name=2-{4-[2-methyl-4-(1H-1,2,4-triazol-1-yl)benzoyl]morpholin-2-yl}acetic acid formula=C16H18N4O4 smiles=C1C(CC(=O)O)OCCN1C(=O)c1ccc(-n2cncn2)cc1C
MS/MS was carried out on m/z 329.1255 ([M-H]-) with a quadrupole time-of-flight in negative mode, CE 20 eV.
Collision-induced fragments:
158.0734 13
202.0627 100
245.1051 9
329.1266 31
